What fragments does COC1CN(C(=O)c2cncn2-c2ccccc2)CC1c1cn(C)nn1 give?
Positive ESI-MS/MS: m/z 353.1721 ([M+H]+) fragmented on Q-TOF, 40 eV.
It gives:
116.050 : 13 / 143.061 : 7 / 171.056 : 100 / 173.072 : 7 / 200.082 : 3 / 240.114 : 12 / 244.109 : 8
Collision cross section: 183.7
